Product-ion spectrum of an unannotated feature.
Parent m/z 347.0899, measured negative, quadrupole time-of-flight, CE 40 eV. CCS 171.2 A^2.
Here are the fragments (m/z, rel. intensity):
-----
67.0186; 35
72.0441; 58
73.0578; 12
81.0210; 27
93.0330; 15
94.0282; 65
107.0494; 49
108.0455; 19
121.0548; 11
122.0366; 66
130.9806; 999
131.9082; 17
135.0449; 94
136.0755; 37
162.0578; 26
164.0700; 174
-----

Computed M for [M+HCOO]-: 347.0899 - 44.9982 = 302.0917
Elemental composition C12H18N2O5S (-6.4 ppm, RDBE 5), picked from 53 formulas within 10 ppm.
Formulas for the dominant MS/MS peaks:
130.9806 C4H3O3S-, loss of C9H16N2O4
122.0366 C7H6O2-, loss of C6H13N2O5S
107.0494 C7H7O-, loss of C6H12N2O6S
94.0282 C5H4NO-, loss of C8H15NO6S
72.0441 C3H6NO-, loss of C10H13NO6S
Answer: C12H18N2O5S, CNC(=O)CC1(O)CCCN(S(=O)(=O)c2ccco2)C1
